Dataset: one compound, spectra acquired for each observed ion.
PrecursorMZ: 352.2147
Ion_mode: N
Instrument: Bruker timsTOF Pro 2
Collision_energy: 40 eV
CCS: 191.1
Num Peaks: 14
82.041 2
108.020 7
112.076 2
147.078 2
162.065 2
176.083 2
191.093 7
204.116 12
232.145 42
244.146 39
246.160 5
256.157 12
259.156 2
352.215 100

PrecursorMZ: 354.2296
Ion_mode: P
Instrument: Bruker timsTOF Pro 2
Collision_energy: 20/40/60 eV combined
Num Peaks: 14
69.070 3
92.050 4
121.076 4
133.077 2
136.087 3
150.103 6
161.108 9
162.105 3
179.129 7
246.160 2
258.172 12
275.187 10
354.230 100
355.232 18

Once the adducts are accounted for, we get 353.2220 from 352.2147 as [M-H]-, 353.2223 from 354.2296 as [M+H]+.
FORMULA: C20H27N5O
FRAGMENTS: from the [M-H]- precursor, 256.157 C14H18N5-; 244.146 C14H18N3O-; 232.145 C13H18N3O-; 191.093 C9H11N4O-; 108.020 C4H2N3O-
SMILES: C1(c2n[nH]cc2NC(=O)C2CCCC2)CCCN(Cc2ccccn2)C1
